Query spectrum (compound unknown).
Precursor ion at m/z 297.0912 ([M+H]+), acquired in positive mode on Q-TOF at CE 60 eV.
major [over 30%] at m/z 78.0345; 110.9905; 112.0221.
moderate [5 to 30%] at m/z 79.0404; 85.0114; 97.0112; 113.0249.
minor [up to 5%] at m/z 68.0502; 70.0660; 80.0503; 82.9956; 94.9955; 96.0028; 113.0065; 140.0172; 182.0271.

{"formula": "C13H16N2O4S", "groups": "carboxylic acid; amide; pyrrolidine; thiophene", "smiles": "CC(=O)NCc1ccc(C(=O)N2CCCC2C(=O)O)s1"}
